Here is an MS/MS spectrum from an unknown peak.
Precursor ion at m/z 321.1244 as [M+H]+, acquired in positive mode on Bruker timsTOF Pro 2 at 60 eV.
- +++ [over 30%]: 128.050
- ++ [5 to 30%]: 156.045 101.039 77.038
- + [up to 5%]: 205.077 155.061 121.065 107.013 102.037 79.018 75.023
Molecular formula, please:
C19H16N2O3
Moieties:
amide; benzene ring; pyridine
SMILES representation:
O=C(Nc1ccc2c(c1)OCCCO2)c1cccc2cccnc12
